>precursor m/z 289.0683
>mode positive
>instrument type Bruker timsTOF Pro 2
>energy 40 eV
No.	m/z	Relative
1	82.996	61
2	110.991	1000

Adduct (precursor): [M+H]+
Q: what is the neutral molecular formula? C11H16N2O3S2
Major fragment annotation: 110.991 C5H3OS+; 82.996 C4H3S+
Identify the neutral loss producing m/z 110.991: C6H14N2O2S
Can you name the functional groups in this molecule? amide, sulfonamide, piperazine, thiophene
Tentative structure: CC1CN(C(=O)c2ccsc2)CCN1S(C)(=O)=O
